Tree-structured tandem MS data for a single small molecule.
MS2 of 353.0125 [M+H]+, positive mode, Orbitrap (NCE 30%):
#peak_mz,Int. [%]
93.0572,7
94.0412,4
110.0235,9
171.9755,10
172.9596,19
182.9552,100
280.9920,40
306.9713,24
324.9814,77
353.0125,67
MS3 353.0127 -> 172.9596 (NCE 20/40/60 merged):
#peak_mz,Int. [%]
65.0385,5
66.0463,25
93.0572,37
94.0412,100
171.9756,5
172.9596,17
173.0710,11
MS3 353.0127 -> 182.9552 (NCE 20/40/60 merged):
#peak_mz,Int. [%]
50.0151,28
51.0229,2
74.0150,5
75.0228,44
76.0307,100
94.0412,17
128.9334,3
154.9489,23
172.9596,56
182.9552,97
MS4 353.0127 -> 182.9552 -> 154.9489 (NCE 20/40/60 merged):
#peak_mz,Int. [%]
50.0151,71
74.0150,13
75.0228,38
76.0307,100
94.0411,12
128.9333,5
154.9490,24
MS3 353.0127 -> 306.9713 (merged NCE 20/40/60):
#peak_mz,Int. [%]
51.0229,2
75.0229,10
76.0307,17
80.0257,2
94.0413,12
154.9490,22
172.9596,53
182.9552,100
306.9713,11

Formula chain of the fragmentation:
C14H14BrN2O4+ -(C2H6O)-> C12H8BrN2O3+
FORMULA	C14H13BrN2O4
SMILES	CCOC(=O)c1nn(-c2cccc(Br)c2)c(=O)cc1OC
